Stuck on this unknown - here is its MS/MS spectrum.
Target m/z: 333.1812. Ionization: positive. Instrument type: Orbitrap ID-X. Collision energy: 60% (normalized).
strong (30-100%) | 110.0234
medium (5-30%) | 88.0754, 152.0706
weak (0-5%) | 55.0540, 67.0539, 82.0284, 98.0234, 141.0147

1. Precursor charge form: [M+H]+
2. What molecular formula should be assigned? C18H24N2O4
3. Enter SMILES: CCCC(C(=O)N1CCOCC1)N1C(=O)C2C3C=CC(C3)C2C1=O
